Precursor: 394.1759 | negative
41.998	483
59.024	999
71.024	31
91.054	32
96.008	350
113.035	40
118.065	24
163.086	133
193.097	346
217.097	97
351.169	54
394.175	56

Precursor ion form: [M-H]-. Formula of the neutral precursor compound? C22H25N3O4. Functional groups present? amide, imide, alcohol, urea, benzene ring. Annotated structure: c1ccccc1CCN1C(=O)NC(CC(=O)NC(CO)Cc2ccccc2)C1=O. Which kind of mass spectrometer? Orbitrap ID-X. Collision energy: stepped or merged NCE 20/30/60.
